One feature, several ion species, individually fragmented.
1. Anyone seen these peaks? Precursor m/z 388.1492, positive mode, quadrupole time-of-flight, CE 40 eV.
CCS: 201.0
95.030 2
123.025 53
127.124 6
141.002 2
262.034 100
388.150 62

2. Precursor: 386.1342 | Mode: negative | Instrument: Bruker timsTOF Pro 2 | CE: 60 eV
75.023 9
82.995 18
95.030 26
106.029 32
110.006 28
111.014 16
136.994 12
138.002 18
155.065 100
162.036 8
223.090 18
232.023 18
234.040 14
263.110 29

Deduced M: 387.1419 from 388.1492 as [M+H]+, 387.1415 from 386.1342 as [M-H]-.
Which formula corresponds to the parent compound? C20H22FN3O2S
Fragmentation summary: from the [M-H]- precursor, 232.023 C12H7FNOS-, 155.065 C7H11N2S-, 138.002 C6H4NOS-, 110.006 C5H4NS-, 95.030 C6H4F-
Please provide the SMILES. Cc1cc(NC(=O)c2cccc(F)c2)sc1C(=O)N1CC2CN(C)CC2C1
